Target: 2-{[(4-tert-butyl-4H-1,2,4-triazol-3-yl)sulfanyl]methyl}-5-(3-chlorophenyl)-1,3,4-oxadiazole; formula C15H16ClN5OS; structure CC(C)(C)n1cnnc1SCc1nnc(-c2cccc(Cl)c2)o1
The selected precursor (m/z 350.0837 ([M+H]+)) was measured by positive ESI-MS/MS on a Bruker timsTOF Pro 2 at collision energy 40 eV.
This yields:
294.022 0.05 <C11H9ClN5OS+> | 261.042 0.02 | 224.989 0.18 <C9H6ClN2OS+> | 196.994 0.07 <C8H6ClN2S+> | 193.017 0.11 <C9H6ClN2O+> | 138.995 1.00 | 137.016 0.39 | 114.013 0.04 <C3H4N3S+> | 111.997 0.04 <C3H2N3S+> | 111.000 0.06 <C6H4Cl+> | 102.047 0.13 | 102.012 0.02 <C2H4N3S+> | 101.039 0.04 | 70.040 0.11 <C2H4N3+>
